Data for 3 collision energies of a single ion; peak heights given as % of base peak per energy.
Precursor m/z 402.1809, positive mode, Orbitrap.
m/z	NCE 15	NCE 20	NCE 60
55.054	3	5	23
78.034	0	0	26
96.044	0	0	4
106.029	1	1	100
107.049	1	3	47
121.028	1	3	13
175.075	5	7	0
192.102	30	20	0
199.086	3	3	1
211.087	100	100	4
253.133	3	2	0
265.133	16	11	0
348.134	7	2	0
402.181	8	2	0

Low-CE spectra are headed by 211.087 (C13H11N2O+); high-CE spectra are headed by 106.029 (C6H4NO+).
Adduct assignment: [M+H]+
Write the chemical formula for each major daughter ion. 265.133 C17H17N2O+; 211.087 C13H11N2O+; 192.102 C11H14NO2+; 121.028 C7H5O2+; 107.049 C7H7O+; 106.029 C6H4NO+; 78.034 C5H4N+; 55.054 C4H7+
Which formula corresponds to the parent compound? C24H23N3O3
In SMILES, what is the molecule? c1cccc(OCC2CC2)c1C(=O)NCc1ccc(NC(=O)c2ccncc2)cc1
